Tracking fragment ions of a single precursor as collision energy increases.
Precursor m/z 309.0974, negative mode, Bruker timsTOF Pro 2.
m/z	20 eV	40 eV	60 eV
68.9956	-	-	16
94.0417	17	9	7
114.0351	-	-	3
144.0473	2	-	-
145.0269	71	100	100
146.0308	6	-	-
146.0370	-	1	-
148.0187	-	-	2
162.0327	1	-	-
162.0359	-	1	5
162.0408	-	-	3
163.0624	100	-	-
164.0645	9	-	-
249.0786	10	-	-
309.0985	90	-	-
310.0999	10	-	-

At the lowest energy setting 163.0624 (C7H7N4O-) is the base peak; at the highest, 145.0269 (C7H4F3-) is.
Which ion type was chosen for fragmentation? [M-H]-. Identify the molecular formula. C14H13F3N4O. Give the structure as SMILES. FC(F)(F)c1ccccc1C(=O)NCCNc1cnccn1.
